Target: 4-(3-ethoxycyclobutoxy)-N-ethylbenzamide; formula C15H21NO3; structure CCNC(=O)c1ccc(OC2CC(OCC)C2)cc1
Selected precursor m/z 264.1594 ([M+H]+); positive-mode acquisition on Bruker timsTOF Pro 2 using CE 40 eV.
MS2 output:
s (over 30%): 121.029 | m (5 to 30%): 93.034,166.087 | w (up to 5%): 95.050
Collision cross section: 172.2
